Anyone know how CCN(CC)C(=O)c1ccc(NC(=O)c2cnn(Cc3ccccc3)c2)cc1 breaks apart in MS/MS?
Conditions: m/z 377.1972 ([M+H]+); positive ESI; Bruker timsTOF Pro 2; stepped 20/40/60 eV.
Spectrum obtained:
abundant, >30% | 91.054,377.198
less abundant, 5-30% | 100.076,185.072,304.108
low abundance, <5% | 210.092,214.061,283.181
Ion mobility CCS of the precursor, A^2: 208.3
